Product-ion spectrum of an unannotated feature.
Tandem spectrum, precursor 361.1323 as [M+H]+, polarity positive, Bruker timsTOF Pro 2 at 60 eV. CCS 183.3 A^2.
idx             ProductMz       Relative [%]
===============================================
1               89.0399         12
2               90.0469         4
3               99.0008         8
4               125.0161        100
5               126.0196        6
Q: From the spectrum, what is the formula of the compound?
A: C19H21ClN2O3
Q: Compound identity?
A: 1-[(2-chlorophenyl)methyl]-N-methyl-6-oxo-N-[(oxolan-2-yl)methyl]-1,6-dihydropyridine-3-carboxamide
Q: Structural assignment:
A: CN(CC1CCCO1)C(=O)c1ccc(=O)n(Cc2ccccc2Cl)c1
